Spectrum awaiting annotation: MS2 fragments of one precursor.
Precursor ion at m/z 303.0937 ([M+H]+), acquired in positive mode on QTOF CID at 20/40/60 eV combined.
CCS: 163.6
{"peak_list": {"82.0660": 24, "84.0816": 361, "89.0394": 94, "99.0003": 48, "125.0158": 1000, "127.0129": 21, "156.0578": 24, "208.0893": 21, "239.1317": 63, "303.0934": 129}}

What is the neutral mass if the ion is [M+H]+? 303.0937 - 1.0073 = 302.0864 Da.
Got 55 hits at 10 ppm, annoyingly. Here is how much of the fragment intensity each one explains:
C8H16F2N4O4S +1.3 ppm, 100%
C11H18N4O2S2 -2.3 ppm, 100%
C13H19ClN2O2S +2.8 ppm, 99%
C12H19N2O3PS +3.4 ppm, 100%
Coverage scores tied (C13H19ClN2O2S, C11H18N4O2S2); formula set to C13H19ClN2O2S (+2.8 ppm, RDBE 5).
MS2 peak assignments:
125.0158 C7H6Cl+, loss of C6H14N2O2S; chlorobenzyl
89.0394 C7H5+, loss of C6H15ClN2O2S
84.0816 C5H10N+, loss of C8H10ClNO2S; tetrahydropyridinium (piperidine type)
Fragment-to-structure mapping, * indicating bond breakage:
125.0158 *Cc1ccccc1Cl
89.0394 *Cc1ccccc1*
84.0816 *C1CCNCC1
Compound: CN(C1CCNCC1)S(=O)(=O)Cc1ccccc1Cl; Formula: C13H19ClN2O2S
